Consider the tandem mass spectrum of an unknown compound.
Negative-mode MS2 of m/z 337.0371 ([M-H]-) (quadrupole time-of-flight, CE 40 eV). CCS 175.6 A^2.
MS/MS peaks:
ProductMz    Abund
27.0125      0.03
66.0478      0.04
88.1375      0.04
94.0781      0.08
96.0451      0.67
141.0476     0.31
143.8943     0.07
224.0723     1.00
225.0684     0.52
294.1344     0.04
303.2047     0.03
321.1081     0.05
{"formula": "C13H11ClF4N2O2", "smiles": "C1C(C(N)=O)C(C(F)(F)F)CN1C(=O)c1ccc(Cl)c(F)c1"}
